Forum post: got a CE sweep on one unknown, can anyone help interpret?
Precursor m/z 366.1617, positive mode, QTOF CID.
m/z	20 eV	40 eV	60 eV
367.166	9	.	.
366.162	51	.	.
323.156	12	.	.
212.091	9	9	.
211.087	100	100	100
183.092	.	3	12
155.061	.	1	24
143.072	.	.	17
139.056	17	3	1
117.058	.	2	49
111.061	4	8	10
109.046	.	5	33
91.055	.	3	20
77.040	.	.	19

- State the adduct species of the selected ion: [M+H]+
- Write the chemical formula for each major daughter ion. 139.056 C8H8FO+; 111.061 C7H8F+; 109.046 C7H6F+
- Formula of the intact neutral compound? C21H20FN3O2
- Molecular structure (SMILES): O=C(NCc1ccc(CO)c(F)c1)c1nn(-c2ccccc2)c2c1CCC2
